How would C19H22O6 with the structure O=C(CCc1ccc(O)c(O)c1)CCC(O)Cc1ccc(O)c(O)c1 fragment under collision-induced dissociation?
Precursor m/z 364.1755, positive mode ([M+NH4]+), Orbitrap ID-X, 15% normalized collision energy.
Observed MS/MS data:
123.0441   25 = C7H7O2+
147.0443   3 = C9H7O2+
149.0598   57 = C9H9O2+
163.0755   100 = C10H11O2+
165.0548   28 = C9H9O3+
175.0759   2 = C11H11O2+
181.0860   3 = C10H13O3+
193.0862   17 = C11H13O3+
207.1019   16 = C12H15O3+
311.1283   13 = C19H19O4+
329.1386   84 = C19H21O5+
